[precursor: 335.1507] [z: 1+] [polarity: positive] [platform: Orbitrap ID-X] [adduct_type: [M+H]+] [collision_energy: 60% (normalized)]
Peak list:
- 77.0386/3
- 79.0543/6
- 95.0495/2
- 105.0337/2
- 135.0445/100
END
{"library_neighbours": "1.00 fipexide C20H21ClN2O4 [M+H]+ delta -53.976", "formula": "C19H18N4O2", "fragments": "135.0445 C8H7O2+; 79.0543 C6H7+; 77.0386 C6H5+", "diagnostic_ions": "135.0445 = methylenedioxybenzyl or methoxybenzoyl; 77.0386 = phenyl", "rdbe": "13", "groups": "benzene ring", "smiles": "Cc1ccc(-c2nnc(C)c(NCc3ccc4c(c3)OCO4)n2)cc1", "name": "N-[(2H-1,3-BENZODIOXOL-5-YL)METHYL]-6-METHYL-3-(4-METHYLPHENYL)-1,2,4-TRIAZIN-5-AMINE"}
